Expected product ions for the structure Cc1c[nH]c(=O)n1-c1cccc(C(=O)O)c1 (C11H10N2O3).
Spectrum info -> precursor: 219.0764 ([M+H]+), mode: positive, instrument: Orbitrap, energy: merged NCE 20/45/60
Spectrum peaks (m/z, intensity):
91.0539	7
95.0489	5	C6H7O+
103.0540	13
104.0492	6
105.0445	6
117.0571	9
118.0649	18
130.0651	27
131.0728	5
145.0760	18	C9H9N2+
146.0600	3
158.0474	3	C9H6N2O+
173.0711	89	C10H9N2O+
191.0815	5	C10H11N2O2+
201.0657	59	C11H9N2O2+
219.0763	100	C11H11N2O3+
